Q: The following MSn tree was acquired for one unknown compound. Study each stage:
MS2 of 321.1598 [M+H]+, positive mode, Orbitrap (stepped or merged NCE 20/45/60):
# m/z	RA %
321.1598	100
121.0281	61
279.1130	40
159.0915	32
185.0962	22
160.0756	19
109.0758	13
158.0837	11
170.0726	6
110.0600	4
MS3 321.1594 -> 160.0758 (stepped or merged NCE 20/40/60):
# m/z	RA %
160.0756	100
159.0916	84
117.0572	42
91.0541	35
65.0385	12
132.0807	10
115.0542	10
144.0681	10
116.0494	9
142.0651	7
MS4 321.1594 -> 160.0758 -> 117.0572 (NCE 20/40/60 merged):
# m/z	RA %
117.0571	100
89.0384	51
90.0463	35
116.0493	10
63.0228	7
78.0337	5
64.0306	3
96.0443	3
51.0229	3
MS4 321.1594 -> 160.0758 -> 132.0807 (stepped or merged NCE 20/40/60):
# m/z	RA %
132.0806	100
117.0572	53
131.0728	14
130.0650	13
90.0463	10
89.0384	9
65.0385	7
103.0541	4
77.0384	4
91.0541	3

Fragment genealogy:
C20H21N2O2+ -(C10H11NO)-> C10H10NO+ -(C2H3O)-> C8H7N+
C20H21N2O2+ -(C10H11NO)-> C10H10NO+ -(CO)-> C9H10N+
{"formula": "C20H20N2O2", "smiles": "C(=O)(Nc1cccc2nc(C)ccc12)c1ccc(OC(C)C)cc1"}
